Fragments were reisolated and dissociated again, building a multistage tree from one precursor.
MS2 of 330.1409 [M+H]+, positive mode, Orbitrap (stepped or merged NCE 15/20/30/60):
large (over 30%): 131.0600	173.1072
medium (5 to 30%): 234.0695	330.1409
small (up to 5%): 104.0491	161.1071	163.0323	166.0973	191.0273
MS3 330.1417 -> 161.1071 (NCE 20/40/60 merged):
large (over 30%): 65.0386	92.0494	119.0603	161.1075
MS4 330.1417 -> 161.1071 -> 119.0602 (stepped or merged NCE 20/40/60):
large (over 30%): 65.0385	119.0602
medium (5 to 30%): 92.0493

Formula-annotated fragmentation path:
C18H18F2N3O+ -(C8H5F2NO)-> C10H13N2+ -(C3H6)-> C7H7N2+
FORMULA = C18H17F2N3O
SMILES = CC(C)n1nc(CNC(=O)c2ccc(F)c(F)c2)c2ccccc21
NAME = 3,4-DIFLUORO-N-{[1-(PROPAN-2-YL)-1H-INDAZOL-3-YL]METHYL}BENZAMIDE
